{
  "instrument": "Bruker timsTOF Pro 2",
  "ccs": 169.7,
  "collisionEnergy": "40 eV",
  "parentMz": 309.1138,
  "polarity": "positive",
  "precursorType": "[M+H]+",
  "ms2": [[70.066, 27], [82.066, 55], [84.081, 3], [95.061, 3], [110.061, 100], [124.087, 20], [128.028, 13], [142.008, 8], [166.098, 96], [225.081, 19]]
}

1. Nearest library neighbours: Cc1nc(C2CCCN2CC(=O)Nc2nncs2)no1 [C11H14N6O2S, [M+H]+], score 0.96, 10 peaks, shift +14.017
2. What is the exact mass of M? 308.1055
3. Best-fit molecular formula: C12H16N6O2S
4. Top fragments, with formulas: 225.081 C9H13N4OS+; 166.098 C8H12N3O+; 142.008 C4H4N3OS+; 128.028 C4H6N3S+; 124.087 C6H10N3+; 110.061 C6H8NO+; 82.066 C5H8N+; 70.066 C4H8N+
5. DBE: 8
6. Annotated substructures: amide, tertiary amine, pyrrolidine
7. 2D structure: Cc1nc(C2CCCN2CC(=O)Nc2nnc(C)s2)no1
8. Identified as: 2-[2-(5-methyl-1,2,4-oxadiazol-3-yl)pyrrolidin-1-yl]-N-(5-methyl-1,3,4-thiadiazol-2-yl)acetamide
